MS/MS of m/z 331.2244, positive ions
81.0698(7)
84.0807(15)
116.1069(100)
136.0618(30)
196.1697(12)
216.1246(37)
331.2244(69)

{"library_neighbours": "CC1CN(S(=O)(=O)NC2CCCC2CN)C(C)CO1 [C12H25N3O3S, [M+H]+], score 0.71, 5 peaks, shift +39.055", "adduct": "[M+H]+", "neutral_mass": "330.2168", "formula": "C17H26N6O", "fragments": "216.1246 C11H14N5+; 136.0618 C5H6N5+; 116.1069 C6H14NO+", "diagnostic_ions": "84.0807 = tetrahydropyridinium (piperidine type)", "smiles": "COC1CCN(C2(CNc3cncc4ncnn34)CCCC2)CC1", "instrument": "Orbitrap ID-X", "collision_energy": "NCE 20%"}
